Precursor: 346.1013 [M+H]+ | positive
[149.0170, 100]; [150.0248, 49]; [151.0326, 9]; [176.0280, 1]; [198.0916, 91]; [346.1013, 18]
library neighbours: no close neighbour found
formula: C20H15N3OS
smiles: C(=NNc1nc2ccccc2s1)c1cccc(Oc2ccccc2)c1
instrument: Orbitrap ID-X
collision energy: NCE 30%
